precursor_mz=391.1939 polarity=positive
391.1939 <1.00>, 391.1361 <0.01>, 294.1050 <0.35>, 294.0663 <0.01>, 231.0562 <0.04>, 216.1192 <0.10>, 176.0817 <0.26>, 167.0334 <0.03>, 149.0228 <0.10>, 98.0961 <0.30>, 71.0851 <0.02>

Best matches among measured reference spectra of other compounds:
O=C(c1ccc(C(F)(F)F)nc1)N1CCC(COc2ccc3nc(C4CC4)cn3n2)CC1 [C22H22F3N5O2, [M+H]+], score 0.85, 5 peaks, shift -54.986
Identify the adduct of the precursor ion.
[M+H]+
Exact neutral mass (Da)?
390.1867
Neutral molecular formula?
C20H24F2N4O2
Annotate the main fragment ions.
216.1192 C11H16F2NO+, 176.0817 C9H10N3O+, 98.0961 C6H12N+
Contained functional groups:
amide; piperidine; imidazole
Which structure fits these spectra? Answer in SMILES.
O=C(C1CC(F)(F)C1)N1CCC(COc2ccc3nc(C4CC4)cn3n2)CC1
Instrument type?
Orbitrap ID-X
Energy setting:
NCE 20%
